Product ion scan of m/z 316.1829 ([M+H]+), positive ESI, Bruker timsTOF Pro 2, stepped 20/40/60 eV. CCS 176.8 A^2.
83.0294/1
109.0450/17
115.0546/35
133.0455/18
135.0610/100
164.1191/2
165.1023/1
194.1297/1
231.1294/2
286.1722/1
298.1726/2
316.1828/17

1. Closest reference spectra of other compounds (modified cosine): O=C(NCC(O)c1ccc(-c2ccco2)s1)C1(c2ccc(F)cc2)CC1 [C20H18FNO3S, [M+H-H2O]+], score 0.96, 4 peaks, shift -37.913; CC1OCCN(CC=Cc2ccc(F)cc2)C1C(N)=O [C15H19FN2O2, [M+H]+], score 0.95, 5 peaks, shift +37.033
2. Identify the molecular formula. C18H22FN3O
3. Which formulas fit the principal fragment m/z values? 135.0610 C9H8F+; 133.0455 C9H6F+; 115.0546 C9H7+
4. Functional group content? secondary amine; benzene ring; imidazole; aryl fluoride
5. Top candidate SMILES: CCn1ccnc1C1OCCC1NCC=Cc1ccc(F)cc1
